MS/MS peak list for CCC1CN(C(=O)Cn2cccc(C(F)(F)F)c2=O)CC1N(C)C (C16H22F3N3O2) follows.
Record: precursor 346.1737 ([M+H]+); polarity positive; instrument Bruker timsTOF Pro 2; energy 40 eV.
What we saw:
87.0922/14; 98.0972/8; 127.0870/2; 143.1551/13; 146.0221/6; 148.0376/40; 158.0417/3; 176.0328/100; 204.0273/71
Ion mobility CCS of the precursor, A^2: 167.1
